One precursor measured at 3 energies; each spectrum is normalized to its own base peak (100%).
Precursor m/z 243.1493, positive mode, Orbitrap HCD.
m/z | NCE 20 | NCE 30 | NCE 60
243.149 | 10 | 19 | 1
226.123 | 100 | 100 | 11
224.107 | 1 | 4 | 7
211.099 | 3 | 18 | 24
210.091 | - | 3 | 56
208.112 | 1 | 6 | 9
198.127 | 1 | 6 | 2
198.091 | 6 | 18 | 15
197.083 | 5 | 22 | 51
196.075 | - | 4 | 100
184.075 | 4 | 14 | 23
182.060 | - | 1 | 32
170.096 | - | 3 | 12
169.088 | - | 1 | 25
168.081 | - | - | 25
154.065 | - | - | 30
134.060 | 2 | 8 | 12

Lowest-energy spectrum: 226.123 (C15H16NO+) on top. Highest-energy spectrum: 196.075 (C13H10NO+) on top.
adduct	[M+H]+
fragments	226.123 C15H16NO+, 211.099 C14H13NO+, 210.091 C14H12NO+, 198.091 C13H12NO+, 197.083 C13H11NO+, 196.075 C13H10NO+, 184.075 C12H10NO+, 182.060 C12H8NO+
formula	C15H18N2O
class	Quinolines and derivatives / Quinolones and derivatives
np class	Alkaloids > Pseudoalkaloids
smiles	CC=C1C2C=C(C)CC1(N)c1ccc(=O)[nH]c1C2
name	Huperzine A
